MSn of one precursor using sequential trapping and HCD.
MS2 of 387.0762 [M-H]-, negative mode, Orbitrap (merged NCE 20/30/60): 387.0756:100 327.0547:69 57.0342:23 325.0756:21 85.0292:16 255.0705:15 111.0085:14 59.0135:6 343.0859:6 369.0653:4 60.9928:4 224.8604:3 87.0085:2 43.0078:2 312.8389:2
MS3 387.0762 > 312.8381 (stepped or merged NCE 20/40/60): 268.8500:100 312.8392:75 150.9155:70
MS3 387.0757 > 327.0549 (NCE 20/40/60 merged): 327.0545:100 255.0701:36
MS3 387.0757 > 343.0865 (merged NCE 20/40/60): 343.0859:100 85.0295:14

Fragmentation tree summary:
C18H21Cl2O5- -(C2H4O2)-> C16H17Cl2O3-
C18H21Cl2O5- -(CO2)-> C17H21Cl2O3-
Question: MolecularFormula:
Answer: C18H22Cl2O5
Question: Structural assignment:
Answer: O=C(O)CC1(O)CC(CCCCCCc2ccc(Cl)cc2Cl)OC1=O
